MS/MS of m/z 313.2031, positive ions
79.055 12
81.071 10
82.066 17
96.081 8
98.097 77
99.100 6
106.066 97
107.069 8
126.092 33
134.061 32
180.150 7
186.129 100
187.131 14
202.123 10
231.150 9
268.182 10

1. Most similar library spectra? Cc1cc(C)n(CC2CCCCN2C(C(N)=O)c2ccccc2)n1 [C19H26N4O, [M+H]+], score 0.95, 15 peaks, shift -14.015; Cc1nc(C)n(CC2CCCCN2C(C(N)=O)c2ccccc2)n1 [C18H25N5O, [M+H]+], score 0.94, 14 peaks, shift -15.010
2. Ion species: [M+H]+
3. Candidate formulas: C10H26ClFN8 (+1.7 ppm), C18H24N4O (+2.6 ppm), C18H32S2 (+4.1 ppm), C12H26F2N4O3 (-4.7 ppm), C14H30ClFN2O2 (-6.9 ppm); 19 CHNOPSFCl formulas within 10 ppm
4. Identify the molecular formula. C18H24N4O
5. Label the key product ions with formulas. 186.129 C13H16N+, 106.066 C7H8N+, 98.097 C6H12N+
6. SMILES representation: Cc1cnn(CC2CCCCN2C(C(N)=O)c2ccccc2)c1
7. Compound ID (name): 2-{2-[(4-methyl-1H-pyrazol-1-yl)methyl]piperidin-1-yl}-2-phenylacetamide
8. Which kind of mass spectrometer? Bruker timsTOF Pro 2
9. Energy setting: 40 eV
10. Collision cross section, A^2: 172.7
